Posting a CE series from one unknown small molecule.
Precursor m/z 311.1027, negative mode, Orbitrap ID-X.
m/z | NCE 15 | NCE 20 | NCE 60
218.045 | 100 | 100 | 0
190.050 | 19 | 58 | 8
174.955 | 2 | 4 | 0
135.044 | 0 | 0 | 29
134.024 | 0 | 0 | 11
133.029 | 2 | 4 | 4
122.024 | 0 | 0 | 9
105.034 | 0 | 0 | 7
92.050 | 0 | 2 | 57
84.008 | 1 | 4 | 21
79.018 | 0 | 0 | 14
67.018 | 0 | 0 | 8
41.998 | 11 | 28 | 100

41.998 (CNO-) becomes the base peak at high energy, while 218.045 (C11H8NO4-) holds that role at low energy.
adduct	[M-H]-
formula	C17H16N2O4
smiles	O=C(NCC(O)c1ccc(-c2ccco2)o1)Nc1ccccc1
